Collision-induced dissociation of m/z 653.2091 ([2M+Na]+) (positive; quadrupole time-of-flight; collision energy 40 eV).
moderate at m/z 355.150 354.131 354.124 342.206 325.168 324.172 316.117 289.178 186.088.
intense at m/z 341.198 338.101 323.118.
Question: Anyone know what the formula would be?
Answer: C17H17NO5
Question: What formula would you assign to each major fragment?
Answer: 338.101 C17H17NNaO5+, 186.088 C10H13NNaO+
Question: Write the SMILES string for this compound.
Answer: c1cc2c(cc1OC)CN(C(=O)c1ccoc1CC(=O)O)CC2
